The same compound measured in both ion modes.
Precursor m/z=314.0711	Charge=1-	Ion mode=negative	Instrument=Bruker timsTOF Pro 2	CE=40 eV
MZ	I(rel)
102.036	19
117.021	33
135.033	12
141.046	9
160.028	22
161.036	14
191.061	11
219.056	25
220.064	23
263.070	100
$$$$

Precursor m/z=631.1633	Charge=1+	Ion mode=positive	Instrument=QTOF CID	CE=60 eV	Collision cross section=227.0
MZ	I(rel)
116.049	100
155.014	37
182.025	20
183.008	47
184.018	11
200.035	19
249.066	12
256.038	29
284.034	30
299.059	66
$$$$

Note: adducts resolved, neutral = 315.0784 from 314.0711 as [M-H]-; 315.0780 from 631.1633 as [2M+H]+.
{"formula": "C16H14ClN3O2", "fragments": "from the [M-H]- precursor, 263.070 C15H9N3O2-, 219.056 C14H7N2O-, 161.036 C8H5N2O2-, 102.036 C7H4N-", "smiles": "COc1c(NCc2cccc(C#N)c2)cc(Cl)cc1C(N)=O", "name": "5-chloro-3-{[(3-cyanophenyl)methyl]amino}-2-methoxybenzamide"}
